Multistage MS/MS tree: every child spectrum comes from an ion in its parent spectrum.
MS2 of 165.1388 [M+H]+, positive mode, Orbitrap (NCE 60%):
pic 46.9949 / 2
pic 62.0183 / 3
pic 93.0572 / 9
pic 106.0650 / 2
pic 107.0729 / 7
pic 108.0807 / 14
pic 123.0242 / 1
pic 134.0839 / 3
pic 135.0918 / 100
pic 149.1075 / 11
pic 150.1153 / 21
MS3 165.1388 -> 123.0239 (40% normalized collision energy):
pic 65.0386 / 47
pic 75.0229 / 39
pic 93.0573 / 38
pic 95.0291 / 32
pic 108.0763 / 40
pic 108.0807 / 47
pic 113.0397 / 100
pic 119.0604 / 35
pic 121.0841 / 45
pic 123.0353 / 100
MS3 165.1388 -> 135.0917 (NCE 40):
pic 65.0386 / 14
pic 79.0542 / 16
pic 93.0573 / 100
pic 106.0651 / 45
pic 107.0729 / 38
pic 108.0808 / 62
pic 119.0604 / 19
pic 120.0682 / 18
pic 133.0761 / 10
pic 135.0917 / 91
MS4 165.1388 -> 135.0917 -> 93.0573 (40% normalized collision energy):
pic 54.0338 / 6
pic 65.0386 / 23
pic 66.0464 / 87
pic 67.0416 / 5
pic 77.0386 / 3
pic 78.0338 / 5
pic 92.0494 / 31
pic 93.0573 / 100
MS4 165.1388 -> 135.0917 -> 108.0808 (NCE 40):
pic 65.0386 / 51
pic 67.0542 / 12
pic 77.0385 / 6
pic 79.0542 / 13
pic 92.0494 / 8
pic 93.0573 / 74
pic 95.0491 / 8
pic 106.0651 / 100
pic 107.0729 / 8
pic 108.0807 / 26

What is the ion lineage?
C10H17N2+ -(C2H6)-> C8H11N2+ -(C2H4N)-> C6H7N+
C10H17N2+ -(C2H6)-> C8H11N2+ -(CHN)-> C7H10N+
Q: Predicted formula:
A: C10H16N2
Q: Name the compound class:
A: Amines
Q: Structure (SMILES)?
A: CN(C)c1ccc(N(C)C)cc1
